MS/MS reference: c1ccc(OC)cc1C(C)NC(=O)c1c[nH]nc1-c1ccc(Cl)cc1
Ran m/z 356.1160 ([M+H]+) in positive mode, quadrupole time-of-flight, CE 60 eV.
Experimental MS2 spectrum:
77.0386 53 C6H5+
79.0543 62 C6H7+
103.0546 67 C8H7+
105.0701 100 C8H9+
120.0572 29
135.0811 34 C9H11O+
178.0063 24
205.0166 35 C10H6ClN2O+
